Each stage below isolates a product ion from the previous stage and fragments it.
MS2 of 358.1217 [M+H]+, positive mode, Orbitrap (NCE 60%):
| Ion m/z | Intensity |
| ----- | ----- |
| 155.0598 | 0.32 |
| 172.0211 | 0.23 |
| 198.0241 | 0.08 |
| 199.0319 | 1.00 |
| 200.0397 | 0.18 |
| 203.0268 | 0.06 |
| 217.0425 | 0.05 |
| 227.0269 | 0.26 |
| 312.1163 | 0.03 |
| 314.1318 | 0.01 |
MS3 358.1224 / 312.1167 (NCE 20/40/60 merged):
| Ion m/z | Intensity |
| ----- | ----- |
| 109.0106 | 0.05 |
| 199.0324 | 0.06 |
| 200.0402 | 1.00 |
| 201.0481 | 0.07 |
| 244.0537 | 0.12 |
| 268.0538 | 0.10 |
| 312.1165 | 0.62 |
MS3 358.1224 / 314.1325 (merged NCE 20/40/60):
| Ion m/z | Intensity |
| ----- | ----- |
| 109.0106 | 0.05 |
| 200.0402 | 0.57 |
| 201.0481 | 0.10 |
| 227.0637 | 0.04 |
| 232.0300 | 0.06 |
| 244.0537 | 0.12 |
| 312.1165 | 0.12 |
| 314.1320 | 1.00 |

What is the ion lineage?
C18H20N3O3S+, minus CH2O2 gives C17H18N3OS+
C18H20N3O3S+, minus CO2 gives C17H20N3OS+
1. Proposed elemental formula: C18H19N3O3S
2. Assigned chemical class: Amino acids, peptides, and analogues
3. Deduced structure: CCC(C)C(NC(=O)c1ccc2nc(-n3cccc3)sc2c1)C(=O)O
